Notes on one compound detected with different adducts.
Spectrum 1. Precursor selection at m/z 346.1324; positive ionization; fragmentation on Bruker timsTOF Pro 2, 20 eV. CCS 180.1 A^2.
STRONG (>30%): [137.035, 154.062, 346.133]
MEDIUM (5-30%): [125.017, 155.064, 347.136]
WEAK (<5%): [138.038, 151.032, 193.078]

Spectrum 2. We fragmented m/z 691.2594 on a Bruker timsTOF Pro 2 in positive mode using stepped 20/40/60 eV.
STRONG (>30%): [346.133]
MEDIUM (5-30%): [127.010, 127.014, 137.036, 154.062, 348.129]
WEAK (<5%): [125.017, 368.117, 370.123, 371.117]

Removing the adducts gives 345.1251 from 346.1324 as [M+H]+, 345.1261 from 691.2594 as [2M+H]+.
Formula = C18H20ClN3O2
Fragments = from the [M+H]+ precursor, 193.078 C12H14Cl+; 154.062 C6H8N3O2+; 137.035 C6H5N2O2+; 125.017 C7H6Cl+
Smiles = O=C(NC1CCCC(c2cccc(Cl)c2)C1)c1cc2n(n1)CCO2
